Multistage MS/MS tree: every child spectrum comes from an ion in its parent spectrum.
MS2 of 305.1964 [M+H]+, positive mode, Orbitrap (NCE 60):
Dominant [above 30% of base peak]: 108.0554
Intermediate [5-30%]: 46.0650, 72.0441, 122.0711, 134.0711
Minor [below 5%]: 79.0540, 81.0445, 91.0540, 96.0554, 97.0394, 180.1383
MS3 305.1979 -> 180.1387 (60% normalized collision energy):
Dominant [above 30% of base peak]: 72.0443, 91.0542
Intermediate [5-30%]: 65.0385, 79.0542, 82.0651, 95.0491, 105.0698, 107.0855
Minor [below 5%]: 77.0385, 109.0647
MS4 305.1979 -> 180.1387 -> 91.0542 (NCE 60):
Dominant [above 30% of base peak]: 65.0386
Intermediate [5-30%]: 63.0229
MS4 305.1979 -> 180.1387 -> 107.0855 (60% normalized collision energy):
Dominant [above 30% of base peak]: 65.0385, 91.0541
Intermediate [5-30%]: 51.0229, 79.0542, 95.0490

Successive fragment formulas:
C16H25N4O2+ -(C5H7N3O)-> C11H18NO+ -(C4H11NO)-> C7H7+
C16H25N4O2+ -(C5H7N3O)-> C11H18NO+ -(C3H7NO)-> C8H11+
formula	C16H24N4O2
smiles	CN(C)C(=O)C1CCC(C2CCN(c3ncccn3)CC2)O1
